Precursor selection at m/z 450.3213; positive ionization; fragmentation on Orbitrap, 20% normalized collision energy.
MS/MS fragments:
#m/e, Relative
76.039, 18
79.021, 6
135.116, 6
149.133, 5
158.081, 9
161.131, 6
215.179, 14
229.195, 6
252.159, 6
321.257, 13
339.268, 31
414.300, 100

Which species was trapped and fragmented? [M+H]+. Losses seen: H4O2 (two waters) to 414.300. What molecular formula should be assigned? C26H43NO5. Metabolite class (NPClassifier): Terpenoids / Steroids. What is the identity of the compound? Glycodeoxycholic acid. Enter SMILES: CC(CCC(=O)NCC(=O)O)C1CCC2C3CCC4CC(O)CCC4(C)C3CC(O)C12C. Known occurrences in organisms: Streptomyces nigra, Caenorhabditis elegans.
